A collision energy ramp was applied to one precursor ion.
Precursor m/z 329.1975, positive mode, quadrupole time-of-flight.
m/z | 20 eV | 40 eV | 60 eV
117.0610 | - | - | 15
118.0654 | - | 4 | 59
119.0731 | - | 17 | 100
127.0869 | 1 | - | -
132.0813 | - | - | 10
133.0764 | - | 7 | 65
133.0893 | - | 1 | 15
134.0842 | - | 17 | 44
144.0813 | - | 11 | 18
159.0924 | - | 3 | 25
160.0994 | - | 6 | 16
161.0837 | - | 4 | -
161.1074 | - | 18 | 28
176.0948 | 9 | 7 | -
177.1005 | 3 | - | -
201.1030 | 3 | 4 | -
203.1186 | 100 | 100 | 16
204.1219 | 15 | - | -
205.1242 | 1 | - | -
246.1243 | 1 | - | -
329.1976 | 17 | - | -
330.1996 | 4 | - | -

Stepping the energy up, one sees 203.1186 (C12H15N2O+) lose its lead to 119.0731 (C8H9N+).
Q: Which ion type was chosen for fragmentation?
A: [M+H]+
Q: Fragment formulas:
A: 203.1186 C12H15N2O+; 161.1074 C10H13N2+; 160.0994 C10H12N2+; 159.0924 C10H11N2+; 144.0813 C10H10N+; 134.0842 C8H10N2+; 133.0893 C9H11N+; 133.0764 C8H9N2+
Q: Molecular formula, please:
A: C18H24N4O2
Q: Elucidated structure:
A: CC(=O)N1CCc2cc(NC(C)c3nc(C(C)(C)C)no3)ccc21
Q: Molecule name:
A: 1-(5-{[1-(3-tert-butyl-1,2,4-oxadiazol-5-yl)ethyl]amino}-2,3-dihydro-1H-indol-1-yl)ethan-1-one
